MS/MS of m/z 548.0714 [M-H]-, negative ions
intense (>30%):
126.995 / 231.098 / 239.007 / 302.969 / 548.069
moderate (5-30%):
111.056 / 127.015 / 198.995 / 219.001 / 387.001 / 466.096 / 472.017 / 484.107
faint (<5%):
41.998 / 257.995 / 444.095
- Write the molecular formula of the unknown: C21H22ClF2N3O8S
- What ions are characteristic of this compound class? 41.998 = cyanate
- Determine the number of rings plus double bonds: 11
- Structure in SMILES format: COCCOC(=O)N1CCN(S(=O)(=O)c2cc(F)c(Oc3ccc(Cl)cc3)c(F)c2)C(C(=O)NO)C1
- Instrument: Orbitrap ID-X
- Energy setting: stepped or merged NCE 20/30/60
